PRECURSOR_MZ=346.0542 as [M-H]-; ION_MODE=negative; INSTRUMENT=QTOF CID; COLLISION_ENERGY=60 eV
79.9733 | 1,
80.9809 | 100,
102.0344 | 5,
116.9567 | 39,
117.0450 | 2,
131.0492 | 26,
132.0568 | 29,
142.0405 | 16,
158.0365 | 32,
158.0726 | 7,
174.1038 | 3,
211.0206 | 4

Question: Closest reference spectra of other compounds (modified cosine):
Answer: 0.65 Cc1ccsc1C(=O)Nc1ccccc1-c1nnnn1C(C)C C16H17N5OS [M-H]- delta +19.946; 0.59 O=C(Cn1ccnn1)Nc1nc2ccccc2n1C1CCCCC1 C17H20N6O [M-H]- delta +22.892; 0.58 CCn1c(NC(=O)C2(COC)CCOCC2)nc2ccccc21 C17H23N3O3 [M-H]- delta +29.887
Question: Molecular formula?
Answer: C15H14ClN5OS
Question: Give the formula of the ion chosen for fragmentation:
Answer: C15H13ClN5OS-
Question: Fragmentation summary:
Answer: 158.0726 C9H8N3-, 116.9567 C4H2ClS-, 102.0344 C7H4N-, 80.9809 C4HS-
Question: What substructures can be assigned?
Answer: amide, benzene ring, thiophene, aryl chloride
Question: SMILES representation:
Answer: CC(C)n1nnnc1-c1ccccc1NC(=O)c1ccc(Cl)s1
Question: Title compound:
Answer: 5-chloro-N-{2-[1-(propan-2-yl)-1H-1,2,3,4-tetrazol-5-yl]phenyl}thiophene-2-carboxamide
